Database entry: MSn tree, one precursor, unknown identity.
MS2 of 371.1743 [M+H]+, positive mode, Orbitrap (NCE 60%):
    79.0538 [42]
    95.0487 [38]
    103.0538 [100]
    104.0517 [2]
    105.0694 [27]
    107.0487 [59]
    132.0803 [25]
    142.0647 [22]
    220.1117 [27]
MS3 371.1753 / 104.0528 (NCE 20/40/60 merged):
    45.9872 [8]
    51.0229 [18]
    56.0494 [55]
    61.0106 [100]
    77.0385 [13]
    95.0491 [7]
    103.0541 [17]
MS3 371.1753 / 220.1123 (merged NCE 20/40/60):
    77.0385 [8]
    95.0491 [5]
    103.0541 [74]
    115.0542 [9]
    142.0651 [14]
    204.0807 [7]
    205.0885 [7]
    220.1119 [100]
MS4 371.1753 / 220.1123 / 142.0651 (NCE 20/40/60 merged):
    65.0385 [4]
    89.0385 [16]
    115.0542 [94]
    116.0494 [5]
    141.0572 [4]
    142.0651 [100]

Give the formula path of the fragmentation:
C24H23N2O2+, minus C8H9NO2 gives C16H14N+, minus C6H6 gives C10H8N+
Formula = C24H22N2O2
Smiles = O=C(COc1ccccc1)NCC(c1ccccc1)c1c[nH]c2ccccc12
